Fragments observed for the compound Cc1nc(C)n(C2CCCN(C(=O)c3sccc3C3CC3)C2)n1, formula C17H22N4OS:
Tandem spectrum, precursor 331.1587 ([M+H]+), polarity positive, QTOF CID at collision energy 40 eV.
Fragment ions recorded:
123.0272|1.00; 151.0221|0.33; 167.0267|0.08; 98.0719|0.03; 79.0546|0.03; 234.0951|0.02
